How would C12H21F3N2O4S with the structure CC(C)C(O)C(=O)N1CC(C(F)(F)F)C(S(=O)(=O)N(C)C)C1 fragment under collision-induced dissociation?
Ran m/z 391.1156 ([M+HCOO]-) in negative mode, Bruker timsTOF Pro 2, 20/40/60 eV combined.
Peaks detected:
m/z (Th)	I(rel)
108.012	100.0
391.115	34.9
345.110	32.0
236.091	8.2
216.081	2.8
80.965	2.6
128.074	2.2
